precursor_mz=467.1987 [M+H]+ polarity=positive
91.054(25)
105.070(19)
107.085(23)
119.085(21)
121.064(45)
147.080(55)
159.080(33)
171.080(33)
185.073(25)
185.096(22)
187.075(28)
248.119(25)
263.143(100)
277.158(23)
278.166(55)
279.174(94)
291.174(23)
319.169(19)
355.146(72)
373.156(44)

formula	C25H32ClFO5
precursor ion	C25H33ClFO5+
class	Lipids and lipid-like molecules > Steroids and steroid derivatives > Pregnane steroids
groups	ester, ketone, alcohol, steroid-type tetracycle
name	Clobetasol propionate
smiles	CCC(=O)OC1(C(=O)CCl)C(C)CC2C3CCC4=CC(=O)C=CC4(C)C3(F)C(O)CC21C
instrument	Orbitrap ID-X, MSn scans merged into one pseudo-MS2
collision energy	merged NCE 15/20/30/40/60
